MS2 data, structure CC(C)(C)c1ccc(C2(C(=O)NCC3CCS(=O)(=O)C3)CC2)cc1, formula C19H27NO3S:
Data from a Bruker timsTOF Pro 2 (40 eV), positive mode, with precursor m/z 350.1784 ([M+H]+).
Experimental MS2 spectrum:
151.039 (999), 179.071 (770), 117.070 (701, C9H9+), 173.133 (241, C13H17+), 131.086 (148, C10H11+), 123.044 (109), 152.143 (76), 115.054 (36, C9H7+), 91.054 (22), 133.031 (21, C5H9O2S+)
CCS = 191.5
